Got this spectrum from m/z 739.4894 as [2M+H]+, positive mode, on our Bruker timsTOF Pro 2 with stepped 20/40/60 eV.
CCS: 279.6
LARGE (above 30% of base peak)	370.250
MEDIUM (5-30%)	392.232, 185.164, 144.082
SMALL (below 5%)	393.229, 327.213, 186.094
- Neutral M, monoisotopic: 369.2416
- Elemental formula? C22H31N3O2
- Write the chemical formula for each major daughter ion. 370.250 C22H32N3O2+; 185.164 C10H21N2O+; 144.082 C10H10N+
- Can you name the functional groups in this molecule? amide, tertiary amine, benzene ring, indole, piperazine
- Structure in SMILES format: C1CN(C(=O)CCc2c[nH]c3ccc(C)cc23)CCN1CC1CCOCC1
- Which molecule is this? 3-(5-methyl-1H-indol-3-yl)-1-{4-[(oxan-4-yl)methyl]piperazin-1-yl}propan-1-one
